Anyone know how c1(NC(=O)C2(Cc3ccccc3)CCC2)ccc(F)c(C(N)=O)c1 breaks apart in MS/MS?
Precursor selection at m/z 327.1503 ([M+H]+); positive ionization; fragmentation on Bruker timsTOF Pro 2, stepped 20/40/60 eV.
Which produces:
91.0544:100[C7H7+] 115.0546:7[C9H7+] 117.0701:10[C9H9+] 145.1017:26[C11H13+] 155.0622:12[C7H8FN2O+] 191.0725:10 282.0928:8[C17H13FNO2+] 310.1239:40[C19H17FNO2+] 327.1506:41[C19H20FN2O2+]
